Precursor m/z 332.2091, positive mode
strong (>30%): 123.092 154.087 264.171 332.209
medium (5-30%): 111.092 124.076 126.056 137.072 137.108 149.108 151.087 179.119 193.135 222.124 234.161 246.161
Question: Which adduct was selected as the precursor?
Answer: [M+H]+
Question: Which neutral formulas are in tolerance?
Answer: C16H30ClN3O2 (-2.5 ppm), C17H25N5O2 (+3.0 ppm), C12H26ClN9 (+5.6 ppm), C12H25F4N5O (+6.9 ppm), C16H29NO6 (+7.1 ppm); 16 CHNOPSFCl formulas within 10 ppm
Question: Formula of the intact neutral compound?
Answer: C17H25N5O2
Question: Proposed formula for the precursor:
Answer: C17H26N5O2+
Question: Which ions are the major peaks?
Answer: 264.171 C14H22N3O2+; 222.124 C11H16N3O2+; 179.119 C10H15N2O+; 154.087 C8H12NO2+; 149.108 C9H13N2+; 137.072 C7H9N2O+; 126.056 C6H8NO2+; 123.092 C7H11N2+
Question: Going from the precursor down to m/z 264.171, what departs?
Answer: C3H4N2
Question: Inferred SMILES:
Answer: O1CCC(NC(=O)CCCn2ccnc2)C1c1c(C)nn(C)c1C
Question: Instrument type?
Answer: Bruker timsTOF Pro 2
Question: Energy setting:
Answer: stepped 20/40/60 eV
Question: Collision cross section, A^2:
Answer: 170.7
